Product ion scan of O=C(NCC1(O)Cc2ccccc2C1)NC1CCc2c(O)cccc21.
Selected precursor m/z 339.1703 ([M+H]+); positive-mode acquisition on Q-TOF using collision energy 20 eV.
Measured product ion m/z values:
ABUNDANT, above 30% of base peak: 321.160 [C20H21N2O2+] 189.103 [C11H13N2O+] 164.108 [C10H14NO+] 146.097 [C10H12N+] 133.065 [C9H9O+] 129.070 [C10H9+]
LESS ABUNDANT, 5-30%: 339.170 [C20H23N2O3+] 205.097 [C11H13N2O2+]
LOW ABUNDANCE, below 5%: 162.092 [C10H12NO+]
Ion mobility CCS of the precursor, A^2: 182.7
